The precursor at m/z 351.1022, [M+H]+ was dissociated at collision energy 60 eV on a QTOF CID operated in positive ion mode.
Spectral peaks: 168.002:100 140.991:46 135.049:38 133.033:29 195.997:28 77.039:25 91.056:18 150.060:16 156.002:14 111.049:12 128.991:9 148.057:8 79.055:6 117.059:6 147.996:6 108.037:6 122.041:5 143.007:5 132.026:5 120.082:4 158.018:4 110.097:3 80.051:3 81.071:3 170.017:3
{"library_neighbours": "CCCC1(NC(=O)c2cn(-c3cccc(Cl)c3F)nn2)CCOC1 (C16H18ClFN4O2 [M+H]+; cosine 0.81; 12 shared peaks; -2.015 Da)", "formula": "C16H16ClFN4O2", "precursor_ion": "C16H17ClFN4O2+", "fragments": "128.991 C6H3ClF+, 110.097 C7H12N+, 79.055 C6H7+", "smiles": "O=C(NC1CC(O)C12CCC2)c1cn(-c2cccc(Cl)c2F)nn1"}
